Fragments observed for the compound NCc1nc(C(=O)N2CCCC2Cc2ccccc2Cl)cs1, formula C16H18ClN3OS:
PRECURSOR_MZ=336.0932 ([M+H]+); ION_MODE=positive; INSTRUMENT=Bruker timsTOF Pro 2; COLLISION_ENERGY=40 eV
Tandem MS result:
111.986; 67.0 (C4H2NOS+) / 124.994; 73.0 / 125.016; 30.8 (C5H5N2S+) / 126.001; 20.4 (C5H4NOS+) / 141.012; 100.0 (C5H5N2OS+) / 194.052; 44.7 / 214.033; 34.4 / 250.010; 27.1
